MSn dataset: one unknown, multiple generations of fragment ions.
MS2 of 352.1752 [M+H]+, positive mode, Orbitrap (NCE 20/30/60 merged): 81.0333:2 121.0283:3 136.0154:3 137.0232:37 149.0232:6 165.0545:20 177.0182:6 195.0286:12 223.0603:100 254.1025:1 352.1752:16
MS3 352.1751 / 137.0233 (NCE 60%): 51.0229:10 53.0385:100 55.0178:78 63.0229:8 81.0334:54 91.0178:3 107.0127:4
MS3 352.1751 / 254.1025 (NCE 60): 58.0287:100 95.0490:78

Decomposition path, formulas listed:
C18H26NO6+, minus C11H21NO3 gives C7H5O3+
C18H26NO6+, minus C6H10O gives C12H16NO5+
{"formula": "C18H25NO6", "smiles": "CCOc1cc(C(=O)N(C)CC2CCCCO2)ccc1OCC(=O)O"}
